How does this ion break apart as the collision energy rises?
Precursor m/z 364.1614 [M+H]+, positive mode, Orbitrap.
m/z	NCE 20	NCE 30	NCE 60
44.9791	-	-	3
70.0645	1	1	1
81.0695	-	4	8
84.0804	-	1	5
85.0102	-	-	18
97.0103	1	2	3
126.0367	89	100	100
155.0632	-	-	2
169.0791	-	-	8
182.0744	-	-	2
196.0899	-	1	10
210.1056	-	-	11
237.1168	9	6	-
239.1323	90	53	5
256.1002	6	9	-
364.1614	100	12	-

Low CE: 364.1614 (C17H26N5S2+) most intense. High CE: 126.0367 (C6H8NS+) most intense.
Fragments: 239.1323 C11H19N4S+, 210.1056 C10H16N3S+, 196.0899 C9H14N3S+, 126.0367 C6H8NS+
Formula: C17H25N5S2
Smiles: Cc1nc(C)c(CN2CCN(c3nc(SC)nc(C)c3C)CC2)s1
